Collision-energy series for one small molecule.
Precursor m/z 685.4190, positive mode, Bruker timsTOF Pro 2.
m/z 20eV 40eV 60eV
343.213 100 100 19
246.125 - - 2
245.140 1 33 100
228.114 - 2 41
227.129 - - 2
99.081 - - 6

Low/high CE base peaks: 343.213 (C19H27N4O2+) / 245.140 (C13H17N4O+).
{"adduct": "[2M+H]+", "fragments": "343.213 C19H27N4O2+, 245.140 C13H17N4O+, 228.114 C13H14N3O+", "formula": "C19H26N4O2", "smiles": "Cc1nc(C(=O)NC2(C)CCCOC2)nn1-c1ccccc1C(C)C", "name": "5-methyl-N-(3-methyloxan-3-yl)-1-[2-(propan-2-yl)phenyl]-1H-1,2,4-triazole-3-carboxamide"}
